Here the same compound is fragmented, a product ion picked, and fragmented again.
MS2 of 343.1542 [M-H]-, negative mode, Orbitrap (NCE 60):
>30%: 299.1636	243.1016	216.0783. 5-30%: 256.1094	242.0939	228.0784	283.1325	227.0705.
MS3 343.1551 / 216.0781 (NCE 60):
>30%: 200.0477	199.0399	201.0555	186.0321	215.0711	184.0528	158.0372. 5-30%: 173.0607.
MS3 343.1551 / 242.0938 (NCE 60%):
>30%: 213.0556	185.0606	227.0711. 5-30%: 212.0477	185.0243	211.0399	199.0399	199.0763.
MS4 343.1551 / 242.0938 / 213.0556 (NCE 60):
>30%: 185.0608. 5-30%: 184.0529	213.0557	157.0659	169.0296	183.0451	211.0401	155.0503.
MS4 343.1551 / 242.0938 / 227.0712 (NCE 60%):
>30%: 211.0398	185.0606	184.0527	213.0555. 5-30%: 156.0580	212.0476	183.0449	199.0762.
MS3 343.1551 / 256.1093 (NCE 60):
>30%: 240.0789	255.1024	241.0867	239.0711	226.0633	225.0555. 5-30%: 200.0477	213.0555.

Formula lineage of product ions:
C20H23O5-, minus C7H11O2 gives C13H12O3-
C20H23O5-, minus C5H9O2 gives C15H14O3-, minus C2H5 gives C13H9O3-
C20H23O5-, minus C5H9O2 gives C15H14O3-, minus CH3 gives C14H11O3-
C20H23O5-, minus C4H7O2 gives C16H16O3-
{"formula": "C20H24O5", "class": "Terpene lactones", "smiles": "CC(C)c1cc2c(c(O)c1O)C13CCCC(C)(C)C1C(OC3=O)C2=O", "name": "Galdosol"}
